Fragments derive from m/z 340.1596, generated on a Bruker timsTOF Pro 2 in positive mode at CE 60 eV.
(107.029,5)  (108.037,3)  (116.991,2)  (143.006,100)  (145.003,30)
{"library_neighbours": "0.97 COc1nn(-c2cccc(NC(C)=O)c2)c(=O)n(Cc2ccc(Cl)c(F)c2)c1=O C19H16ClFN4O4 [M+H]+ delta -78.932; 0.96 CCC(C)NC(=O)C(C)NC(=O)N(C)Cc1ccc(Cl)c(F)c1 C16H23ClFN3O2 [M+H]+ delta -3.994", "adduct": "[M+H]+", "neutral_mass": "339.1514", "formula": "C17H23ClFN3O", "fragments": "143.006 C7H5ClF+; 107.029 C7H4F+", "smiles": "NC(=O)C1CCCN1C1CCN(Cc2ccc(Cl)cc2F)CC1"}
